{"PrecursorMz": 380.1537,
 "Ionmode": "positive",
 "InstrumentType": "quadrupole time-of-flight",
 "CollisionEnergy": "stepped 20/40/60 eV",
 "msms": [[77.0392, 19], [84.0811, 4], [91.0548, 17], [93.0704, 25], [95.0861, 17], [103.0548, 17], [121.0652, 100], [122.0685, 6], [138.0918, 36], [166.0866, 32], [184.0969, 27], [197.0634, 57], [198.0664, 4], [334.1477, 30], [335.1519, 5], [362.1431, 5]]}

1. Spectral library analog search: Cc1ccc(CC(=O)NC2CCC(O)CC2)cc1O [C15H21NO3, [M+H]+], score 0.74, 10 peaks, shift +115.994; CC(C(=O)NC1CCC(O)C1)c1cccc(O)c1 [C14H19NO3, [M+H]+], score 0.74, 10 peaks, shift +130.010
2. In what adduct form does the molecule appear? [M+H]+
3. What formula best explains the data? C19H25NO5S
4. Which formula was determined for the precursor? C19H26NO5S+
5. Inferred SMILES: CCS(=O)(=O)c1ccc(C(C)NC(=O)C2(C(=O)O)CC3(CCC3)C2)cc1
